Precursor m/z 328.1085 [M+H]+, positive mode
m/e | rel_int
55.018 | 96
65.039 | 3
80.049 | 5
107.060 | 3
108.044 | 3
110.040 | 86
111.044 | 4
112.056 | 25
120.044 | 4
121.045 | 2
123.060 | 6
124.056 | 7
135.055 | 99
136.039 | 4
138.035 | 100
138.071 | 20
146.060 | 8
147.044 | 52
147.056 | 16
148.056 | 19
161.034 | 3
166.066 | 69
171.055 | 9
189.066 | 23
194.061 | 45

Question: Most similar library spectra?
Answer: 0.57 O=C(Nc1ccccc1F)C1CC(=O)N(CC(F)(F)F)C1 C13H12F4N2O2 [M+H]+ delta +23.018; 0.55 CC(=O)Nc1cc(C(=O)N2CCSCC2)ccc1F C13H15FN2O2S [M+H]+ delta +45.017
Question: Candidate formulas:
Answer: C15H16F3N3S (-1.5 ppm), C17H14FN3O3 (-2.1 ppm), C13H23Cl2NO4 (+2.5 ppm), C11H19ClF5NO2 (-3.7 ppm), C19H18ClNO2 (-4.2 ppm); 32 CHNOPSFCl formulas within 5 ppm
Question: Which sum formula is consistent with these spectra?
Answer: C17H14FN3O3
Question: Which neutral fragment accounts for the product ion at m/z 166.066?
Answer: C8H6N2O2
Question: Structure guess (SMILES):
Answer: O=C(CCC(=O)Nc1noc2ccccc12)Nc1ccc(F)cc1
Question: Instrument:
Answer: Orbitrap ID-X
Question: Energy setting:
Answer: NCE 60
